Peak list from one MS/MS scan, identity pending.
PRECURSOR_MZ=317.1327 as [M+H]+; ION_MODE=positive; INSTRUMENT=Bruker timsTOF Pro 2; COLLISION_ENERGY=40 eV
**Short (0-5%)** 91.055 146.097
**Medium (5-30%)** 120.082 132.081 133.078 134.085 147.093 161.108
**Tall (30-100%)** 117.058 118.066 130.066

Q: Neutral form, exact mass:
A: 316.1245
Q: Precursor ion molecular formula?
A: C17H21N2O2S+
Q: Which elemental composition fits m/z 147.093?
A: C9H11N2+
Q: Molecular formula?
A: C17H20N2O2S
Q: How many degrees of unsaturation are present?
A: 9
Q: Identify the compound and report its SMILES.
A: Cc1cccc(S(=O)(=O)N2CCN(C)Cc3ccccc32)c1
